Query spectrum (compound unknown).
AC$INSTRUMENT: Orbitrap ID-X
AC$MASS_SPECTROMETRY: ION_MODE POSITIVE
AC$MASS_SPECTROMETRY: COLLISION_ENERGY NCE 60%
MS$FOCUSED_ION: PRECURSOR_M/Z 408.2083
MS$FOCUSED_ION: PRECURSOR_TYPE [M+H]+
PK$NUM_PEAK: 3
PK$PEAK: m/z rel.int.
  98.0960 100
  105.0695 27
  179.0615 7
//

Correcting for [M+H]+, the parent compound comes out at 408.2083 - 1.0073 = 407.2010 Da.
Taking C24H26FN3O2 from the 44 candidates at 5 ppm (+0.3 ppm error, RDBE 13).
Product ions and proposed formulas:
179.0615 C9H8FN2O+, loss of C15H19NO
105.0695 C8H9+, loss of C16H18FN3O2
98.0960 C6H12N+, loss of C18H15FN2O2
Fragment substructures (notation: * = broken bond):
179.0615 *n1c(C)nc2cc(F)ccc2c1=O
105.0695 *Cc1cccc(C)c1
98.0960 *CC1CCN(*)CC1
Candidate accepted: Cc1cccc(CC(=O)N2CCC(Cn3c(C)nc4cc(F)ccc4c3=O)CC2)c1, C24H26FN3O2.
